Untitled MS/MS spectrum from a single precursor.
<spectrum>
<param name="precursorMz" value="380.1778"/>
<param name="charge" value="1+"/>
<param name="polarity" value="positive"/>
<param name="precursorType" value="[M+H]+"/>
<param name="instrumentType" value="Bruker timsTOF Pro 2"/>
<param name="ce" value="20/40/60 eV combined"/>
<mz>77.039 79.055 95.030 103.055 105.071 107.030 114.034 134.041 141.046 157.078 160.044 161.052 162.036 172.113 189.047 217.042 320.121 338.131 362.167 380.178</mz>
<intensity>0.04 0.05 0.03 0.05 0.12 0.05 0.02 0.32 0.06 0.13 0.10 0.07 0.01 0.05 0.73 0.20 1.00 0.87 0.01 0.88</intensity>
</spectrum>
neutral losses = C3H6 (propene) to 338.131
formula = C22H22FN3O2
smiles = n1c(C(=O)N(c2ccc(CC)cc2)C(C)C)c(=O)ccn1-c1ccc(F)cc1
